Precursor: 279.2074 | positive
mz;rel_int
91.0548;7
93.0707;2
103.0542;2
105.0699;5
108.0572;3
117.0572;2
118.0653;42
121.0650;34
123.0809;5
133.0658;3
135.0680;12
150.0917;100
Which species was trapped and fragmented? [M+H]+
What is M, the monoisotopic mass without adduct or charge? 278.1994
Proposed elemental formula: C16H26N2O2
Looking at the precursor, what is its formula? C16H27N2O2+
Which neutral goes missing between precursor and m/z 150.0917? C7H15NO
Anything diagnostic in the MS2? 91.0548 = benzyl/tropylium
What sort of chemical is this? Benzenoids > Phenol ethers
Report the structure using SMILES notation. CCCCC(=O)NCC(c1ccccc1OC)N(C)C
Any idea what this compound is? N-[2-(dimethylamino)-2-(2-methoxyphenyl)ethyl]pentanamide
Which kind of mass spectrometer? Bruker timsTOF Pro 2
Which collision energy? 40 eV
Collision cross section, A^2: 169.6
